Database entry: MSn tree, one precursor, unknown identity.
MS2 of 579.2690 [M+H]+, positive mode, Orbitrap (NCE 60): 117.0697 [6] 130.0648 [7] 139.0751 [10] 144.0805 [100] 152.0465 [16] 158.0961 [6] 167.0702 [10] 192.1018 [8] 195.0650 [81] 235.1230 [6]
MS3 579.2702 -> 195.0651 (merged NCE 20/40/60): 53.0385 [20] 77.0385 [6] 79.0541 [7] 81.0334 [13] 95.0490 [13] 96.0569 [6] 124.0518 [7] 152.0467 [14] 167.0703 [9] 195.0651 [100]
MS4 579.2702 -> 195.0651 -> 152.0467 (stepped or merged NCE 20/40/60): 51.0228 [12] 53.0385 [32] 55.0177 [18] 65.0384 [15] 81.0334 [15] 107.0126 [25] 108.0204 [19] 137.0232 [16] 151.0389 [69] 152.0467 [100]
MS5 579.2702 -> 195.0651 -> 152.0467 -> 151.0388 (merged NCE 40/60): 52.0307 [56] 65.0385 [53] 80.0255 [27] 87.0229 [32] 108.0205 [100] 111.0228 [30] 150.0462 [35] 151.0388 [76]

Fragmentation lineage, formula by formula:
C32H39N2O8+ -(C22H28N2O4)-> C10H11O4+ -(C2H3O)-> C8H8O3+ -(H)-> C8H7O3+
FORMULA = C32H38N2O8
CLASS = Alkaloids and derivatives / Yohimbine alkaloids
NAME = Deserpidine
SMILES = COC(=O)C1C2CC3c4[nH]c5ccccc5c4CCN3CC2CC(OC(=O)c2cc(OC)c(OC)c(OC)c2)C1OC
REPORTED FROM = Rauvolfia tetraphylla, Rauvolfia serpentina
